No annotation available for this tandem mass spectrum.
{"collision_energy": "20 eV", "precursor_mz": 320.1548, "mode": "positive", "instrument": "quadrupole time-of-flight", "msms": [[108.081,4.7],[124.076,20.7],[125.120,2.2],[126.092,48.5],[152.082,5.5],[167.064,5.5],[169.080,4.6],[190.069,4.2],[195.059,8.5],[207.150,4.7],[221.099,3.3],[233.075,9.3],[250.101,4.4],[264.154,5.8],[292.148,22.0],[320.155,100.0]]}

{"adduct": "[M+H]+", "formula": "C15H21N5OS", "smiles": "n1nn(C(C)C)c(C)c1C(=O)N1CCC(c2nccs2)CC1"}
